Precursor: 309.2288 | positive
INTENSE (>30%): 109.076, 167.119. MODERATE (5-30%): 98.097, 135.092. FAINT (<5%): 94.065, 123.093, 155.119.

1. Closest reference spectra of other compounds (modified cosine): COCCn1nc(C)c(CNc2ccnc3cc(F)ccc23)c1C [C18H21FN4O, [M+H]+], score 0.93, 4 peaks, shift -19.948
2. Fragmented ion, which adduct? [M+H]+
3. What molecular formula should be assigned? C16H28N4O2
4. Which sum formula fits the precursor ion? C16H29N4O2+
5. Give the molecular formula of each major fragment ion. 167.119 C9H15N2O+, 135.092 C8H11N2+, 123.093 C7H11N2+, 109.076 C6H9N2+, 98.097 C6H12N+
6. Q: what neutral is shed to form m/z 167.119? C7H14N2O
7. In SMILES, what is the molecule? O(C)CCn1nc(C)c(CNC(=O)CN2CCC(C)C2)c1C
8. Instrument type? Bruker timsTOF Pro 2
9. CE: 40 eV
10. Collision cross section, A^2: 180.4
